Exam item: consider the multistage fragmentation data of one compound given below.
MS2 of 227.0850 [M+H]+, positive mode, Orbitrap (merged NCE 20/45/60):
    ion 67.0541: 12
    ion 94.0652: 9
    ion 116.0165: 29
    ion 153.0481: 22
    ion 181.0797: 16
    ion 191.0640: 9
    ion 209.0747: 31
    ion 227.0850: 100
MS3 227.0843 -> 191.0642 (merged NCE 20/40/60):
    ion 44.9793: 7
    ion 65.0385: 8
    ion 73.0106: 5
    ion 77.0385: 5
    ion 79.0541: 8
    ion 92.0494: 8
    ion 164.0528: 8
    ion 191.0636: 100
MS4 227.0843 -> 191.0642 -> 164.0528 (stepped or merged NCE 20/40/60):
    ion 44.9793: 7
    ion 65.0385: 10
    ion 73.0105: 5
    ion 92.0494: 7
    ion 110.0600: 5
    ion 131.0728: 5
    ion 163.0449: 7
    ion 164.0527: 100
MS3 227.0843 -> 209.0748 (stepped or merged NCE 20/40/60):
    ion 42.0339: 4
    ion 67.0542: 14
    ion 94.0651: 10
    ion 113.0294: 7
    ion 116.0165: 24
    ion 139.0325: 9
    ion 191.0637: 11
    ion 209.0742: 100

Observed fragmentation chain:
C10H15N2O2S+ -(H4O2)-> C10H11N2S+ -(CHN)-> C9H10NS+
C10H15N2O2S+ -(H2O)-> C10H13N2OS+
1. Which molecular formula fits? C10H14N2O2S
2. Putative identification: 1-(4-methyl-1,3-thiazol-2-yl)piperidine-3-carboxylic acid
3. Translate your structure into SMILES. Cc1csc(N2CCCC(C(=O)O)C2)n1
